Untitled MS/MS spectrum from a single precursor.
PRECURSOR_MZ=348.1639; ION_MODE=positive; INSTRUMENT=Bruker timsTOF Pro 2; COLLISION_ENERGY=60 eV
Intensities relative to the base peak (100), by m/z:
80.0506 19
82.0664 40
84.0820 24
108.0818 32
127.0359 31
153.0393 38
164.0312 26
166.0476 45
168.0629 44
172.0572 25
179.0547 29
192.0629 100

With [M+H]+ as the ion type, we get M = 348.1639 - 1.0073 = 347.1566.
Formula: C17H19F2N5O, +2.5 ppm, RDBE 10 (one of 47 candidates at 10 ppm).
Reading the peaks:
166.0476 C9H6F2N+, loss of C8H14N4O
164.0312 C9H4F2N+, loss of C8H16N4O
153.0393 C8H5F2N+, loss of C9H15N4O
127.0359 C7H5F2+, loss of C10H15N5O
84.0820 C5H10N+, loss of C12H10F2N4O; tetrahydropyridinium (piperidine type)
82.0664 C5H8N+, loss of C12H12F2N4O
Substructures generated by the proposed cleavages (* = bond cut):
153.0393 *N1CCc2c(F)cc(F)cc21
127.0359 *Cc1c(*)cc(F)cc1F
84.0820 *C1CCNCC1
82.0664 *C1CCNCC1
Confirmed: Cc1c(C(=O)N2CCc3c(F)cc(F)cc32)nnn1C1CCNCC1 (C17H19F2N5O).
